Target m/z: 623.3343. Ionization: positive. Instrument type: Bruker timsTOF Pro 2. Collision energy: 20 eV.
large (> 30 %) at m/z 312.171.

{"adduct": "[2M+H]+", "formula": "C18H21N3O2", "fragments": "312.171 C18H22N3O2+", "smiles": "C1CCC(c2ccc(C)c(C)c2)N1C(=O)c1cc(C(N)=O)c[nH]1"}
